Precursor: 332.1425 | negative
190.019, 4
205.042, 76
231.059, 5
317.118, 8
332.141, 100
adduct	[M-H]-
formula	C17H23N3O2S
smiles	COc1ccc(-c2cnc(SCCNC(=O)C(C)(C)C)[nH]2)cc1
instrument	Orbitrap ID-X
collision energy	20% (normalized)
